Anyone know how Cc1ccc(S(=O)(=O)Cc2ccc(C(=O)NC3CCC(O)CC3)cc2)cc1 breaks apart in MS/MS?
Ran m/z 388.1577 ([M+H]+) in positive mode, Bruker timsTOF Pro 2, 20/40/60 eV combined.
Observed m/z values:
```
- 81.0699	15
- 90.0466	19
- 92.0620	8
- 106.0654	49
- 118.0417	43
- 134.0604	82
- 135.0678	50
- 139.0215	23
- 233.1406	12
- 273.0582	10
- 290.0850	29
- 388.1587	100
```
Collision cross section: 208.0
